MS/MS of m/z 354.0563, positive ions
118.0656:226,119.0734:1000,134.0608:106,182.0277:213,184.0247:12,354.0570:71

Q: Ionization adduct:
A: [M+H]+
Q: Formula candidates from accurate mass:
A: C16H16ClNO4S (+0.5 ppm), C9H16ClN7O2S2 (-1.5 ppm), C10H11F3N5O4P (-3.0 ppm); 121 CHNOPSFCl formulas within 10 ppm
Q: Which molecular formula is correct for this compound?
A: C16H16ClNO4S
Q: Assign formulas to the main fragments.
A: 182.0277 C8H8NO2S+; 119.0734 C8H9N+; 118.0656 C8H8N+
Q: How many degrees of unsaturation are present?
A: 9
Q: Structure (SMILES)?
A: COc1cc(S(=O)(=O)N2CCc3ccccc32)c(OC)cc1Cl
Q: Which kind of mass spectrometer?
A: Bruker timsTOF Pro 2
Q: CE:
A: 20 eV
Q: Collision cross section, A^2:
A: 177.8
